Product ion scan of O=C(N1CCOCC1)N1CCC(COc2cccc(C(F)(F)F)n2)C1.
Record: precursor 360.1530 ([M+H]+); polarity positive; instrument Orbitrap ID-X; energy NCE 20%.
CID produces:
mz_values = np.array([110.0599, 114.0549, 143.0815, 197.1284, 273.0847, 360.1530])
intensity_values = np.array([117, 83, 24, 1000, 291, 52])
ann = ["C6H8NO+", "C5H8NO2+", "C6H11N2O2+", "C10H17N2O2+", "C12H12F3N2O2+", "C16H21F3N3O3+"]
